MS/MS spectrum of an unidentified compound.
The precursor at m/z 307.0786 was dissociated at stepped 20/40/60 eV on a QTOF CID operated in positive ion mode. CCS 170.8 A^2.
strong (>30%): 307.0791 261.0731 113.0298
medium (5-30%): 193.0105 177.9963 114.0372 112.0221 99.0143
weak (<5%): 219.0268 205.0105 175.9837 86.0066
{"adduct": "[M+H]+", "formula": "C11H18N2O4S2", "groups": "carboxylic acid; sulfonamide; thiazole", "smiles": "CCc1ncc(S(=O)(=O)NC(CC(C)C)C(=O)O)s1", "name": "(2S)-2-(2-ethyl-1,3-thiazole-5-sulfonamido)-4-methylpentanoic acid"}
